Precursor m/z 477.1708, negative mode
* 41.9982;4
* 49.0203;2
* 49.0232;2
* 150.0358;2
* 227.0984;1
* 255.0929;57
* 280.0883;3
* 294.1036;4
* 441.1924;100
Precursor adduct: [M+Cl]-
Which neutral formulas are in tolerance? C23H27FN4O4 (-0.5 ppm), C20H40Cl2N2S2 (+0.9 ppm), C17H32ClF5N2O3 (-1.7 ppm), C26H26N4O3 (+2.1 ppm), C22H32ClFN2O4 (-4.7 ppm); 77 CHNOPSFCl formulas within 5 ppm
Based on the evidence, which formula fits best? C23H27FN4O4
Assign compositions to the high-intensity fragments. 441.1924 C23H26FN4O4-; 41.9982 CNO-
Diagnostic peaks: 41.9982 = cyanate
Annotation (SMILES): Cc1[nH]c(C=C2C(=O)Nc3ccc(F)cc32)c(C)c1C(=O)NCC(O)CN1CCOCC1
MS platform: Orbitrap ID-X, MSn scans merged into one pseudo-MS2
Energy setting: NCE 15/20/40/60 merged
